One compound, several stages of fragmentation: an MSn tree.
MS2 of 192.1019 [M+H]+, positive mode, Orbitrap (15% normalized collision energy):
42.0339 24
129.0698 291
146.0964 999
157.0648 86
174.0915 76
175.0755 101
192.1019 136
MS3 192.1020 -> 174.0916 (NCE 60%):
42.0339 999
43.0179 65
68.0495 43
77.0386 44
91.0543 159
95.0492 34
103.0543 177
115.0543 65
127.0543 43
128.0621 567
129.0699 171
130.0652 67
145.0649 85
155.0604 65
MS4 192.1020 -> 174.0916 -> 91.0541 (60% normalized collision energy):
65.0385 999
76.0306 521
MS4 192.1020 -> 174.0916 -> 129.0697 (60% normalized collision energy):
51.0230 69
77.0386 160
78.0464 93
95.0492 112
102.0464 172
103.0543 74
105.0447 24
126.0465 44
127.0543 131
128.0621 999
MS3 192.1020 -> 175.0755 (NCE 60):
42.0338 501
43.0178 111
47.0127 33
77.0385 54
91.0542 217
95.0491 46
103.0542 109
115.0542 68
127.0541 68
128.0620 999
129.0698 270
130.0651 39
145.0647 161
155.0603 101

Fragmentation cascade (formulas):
C11H14NO2+ -(H2O)-> C11H12NO+ -(C4H5NO)-> C7H7+
C11H14NO2+ -(H2O)-> C11H12NO+ -(CH3NO)-> C10H9+
C11H14NO2+ -(H3N)-> C11H11O2+
Q: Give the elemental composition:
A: C11H13NO2
Q: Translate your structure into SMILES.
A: NC1(C(=O)O)CC(c2ccccc2)C1
